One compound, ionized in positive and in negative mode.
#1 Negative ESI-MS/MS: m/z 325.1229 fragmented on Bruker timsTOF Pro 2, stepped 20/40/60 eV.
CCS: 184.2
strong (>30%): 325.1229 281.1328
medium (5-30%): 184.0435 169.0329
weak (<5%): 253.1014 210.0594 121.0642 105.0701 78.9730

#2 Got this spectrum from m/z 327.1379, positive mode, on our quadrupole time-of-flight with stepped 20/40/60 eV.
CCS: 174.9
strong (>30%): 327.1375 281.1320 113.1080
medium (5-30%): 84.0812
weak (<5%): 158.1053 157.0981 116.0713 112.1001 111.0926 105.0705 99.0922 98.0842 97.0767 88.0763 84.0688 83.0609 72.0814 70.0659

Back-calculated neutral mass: 326.1302 from 325.1229 as [M-H]-, 326.1306 from 327.1379 as [M+H]+.
FORMULA	C15H22N2O4S
FRAGMENTS	from the [M-H]- precursor, 281.1328 C14H21N2O2S-, 184.0435 C8H10NO2S-, 169.0329 C8H9O2S-, 105.0701 C8H9-
SMILES	c1(S(=O)(=O)N2CCN(C(C)C(=O)O)CC2)cc(C)ccc1C
